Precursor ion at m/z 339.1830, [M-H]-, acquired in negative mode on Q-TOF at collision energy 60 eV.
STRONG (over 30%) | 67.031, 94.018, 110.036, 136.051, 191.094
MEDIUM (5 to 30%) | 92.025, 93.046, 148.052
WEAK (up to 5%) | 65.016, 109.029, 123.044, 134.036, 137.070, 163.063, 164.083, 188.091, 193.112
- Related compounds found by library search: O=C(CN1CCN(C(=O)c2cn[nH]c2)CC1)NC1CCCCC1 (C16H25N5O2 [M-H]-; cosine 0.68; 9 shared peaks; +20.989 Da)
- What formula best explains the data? C19H24N4O2
- Detected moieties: amide; benzene ring; piperidine; pyrazole
- Identify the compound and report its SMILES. CCC(C(=O)N1CCC(NC(=O)c2cn[nH]c2)CC1)c1ccccc1
